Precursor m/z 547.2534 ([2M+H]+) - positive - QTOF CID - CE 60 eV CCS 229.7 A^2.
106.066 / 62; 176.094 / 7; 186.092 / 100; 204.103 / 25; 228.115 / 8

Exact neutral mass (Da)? 273.1226. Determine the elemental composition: C13H15N5O2. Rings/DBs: 9. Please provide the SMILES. O=C(Nc1ccc(Cc2nnn[nH]2)cc1)C1(O)CCC1.
